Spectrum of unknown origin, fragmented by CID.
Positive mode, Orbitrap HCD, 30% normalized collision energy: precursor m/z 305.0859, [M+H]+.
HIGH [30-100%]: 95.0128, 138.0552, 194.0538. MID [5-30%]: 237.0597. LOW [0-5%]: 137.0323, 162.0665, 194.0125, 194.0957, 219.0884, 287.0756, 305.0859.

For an [M+H]+ ion, the uncharged species has mass 305.0859 - 1.0073 = 304.0786 Da.
Accurate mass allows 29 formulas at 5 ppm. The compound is C11H11F3N4O3 (+1.0 ppm, 7 rings plus double bonds).
Annotated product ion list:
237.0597 C7H8F3N4O2+, loss of C4H4O
194.0538 C6H7F3N3O+, loss of C5H5NO2
138.0552 C7H8NO2+, loss of C4H4F3N3O
95.0128 C5H3O2+, loss of C6H9F3N4O
Formula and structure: C11H11F3N4O3; C(=O)(NCCn1nc(C(F)(F)F)n(C)c1=O)c1ccco1
